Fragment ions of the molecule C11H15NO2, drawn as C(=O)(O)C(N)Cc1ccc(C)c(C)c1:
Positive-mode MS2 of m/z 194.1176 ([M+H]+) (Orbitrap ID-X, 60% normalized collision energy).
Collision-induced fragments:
peak_mz:
91.0539,105.0696,107.0852,116.0618,118.0648,119.0852,131.0852,133.0883
Relative intensity:
100,25,26,33,24,22,33,48
annotation:
C7H7+,C8H9+,C8H11+,C9H8+,C8H8N+,C9H11+,C10H11+,C9H11N+
